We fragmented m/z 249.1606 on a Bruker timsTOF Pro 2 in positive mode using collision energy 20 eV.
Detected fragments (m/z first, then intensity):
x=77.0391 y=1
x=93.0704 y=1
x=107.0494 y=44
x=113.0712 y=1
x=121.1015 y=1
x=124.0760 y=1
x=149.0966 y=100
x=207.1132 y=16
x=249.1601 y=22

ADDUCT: [M+H]+
NEUTRAL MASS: 248.1525
PRECURSOR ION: C14H21N2O2+
FORMULA: C14H20N2O2
RDBE: 6
GROUPS: urea, benzene ring
SMILES: C=CCNC(=O)NCc1cccc(OC(C)C)c1
